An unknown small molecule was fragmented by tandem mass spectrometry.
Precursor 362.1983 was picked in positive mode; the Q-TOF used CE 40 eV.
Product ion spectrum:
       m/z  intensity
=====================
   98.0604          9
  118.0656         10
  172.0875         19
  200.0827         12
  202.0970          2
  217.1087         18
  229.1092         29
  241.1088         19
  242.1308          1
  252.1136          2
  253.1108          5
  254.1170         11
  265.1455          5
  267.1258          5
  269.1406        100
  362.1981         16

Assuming [M+H]+, what neutral mass results? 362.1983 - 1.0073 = 361.1910 Da.
The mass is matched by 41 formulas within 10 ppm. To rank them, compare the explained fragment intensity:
C21H23N5O +2.1 ppm, 98%
C18H24FN5O2 -1.1 ppm, 97%
C18H27N5OS -7.2 ppm, 93%
C9H26F2N9O2P -1.4 ppm, 90%
C13H25ClFN9 +1.3 ppm, 87%
Coverage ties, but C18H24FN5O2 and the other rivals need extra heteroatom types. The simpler C21H23N5O is right (+2.1 ppm; RDBE 13).
How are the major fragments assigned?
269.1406 C15H17N4O+, loss of C6H7N
254.1170 C14H14N4O+, loss of C7H10N
253.1108 C14H13N4O+, loss of C7H11N
241.1088 C13H13N4O+, loss of C8H11N
229.1092 C12H13N4O+, loss of C9H11N
217.1087 C11H13N4O+, loss of C10H11N
200.0827 C11H10N3O+, loss of C10H14N2
172.0875 C10H10N3+, loss of C11H14N2O
118.0656 C8H8N+, loss of C13H16N4O
Cleaved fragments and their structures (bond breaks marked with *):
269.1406 *C1CCN(c2ccc(-c3nc(CC)cc(=O)[nH]3)cn2)C1
254.1170 *Cc1cc(=O)[nH]c(-c2ccc(N3CCC(*)C3)nc2)n1
253.1108 *Cc1cc(=O)[nH]c(-c2ccc(N3CCC(*)C3)nc2)n1
217.1087 *N(*)c1ccc(-c2nc(CC)cc(=O)[nH]2)cn1
Which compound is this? 6-ethyl-2-{6-[3-(phenylamino)pyrrolidin-1-yl]pyridin-3-yl}-3,4-dihydropyrimidin-4-one, C21H23N5O, SMILES CCc1cc(=O)[nH]c(-c2ccc(N3CCC(Nc4ccccc4)C3)nc2)n1.
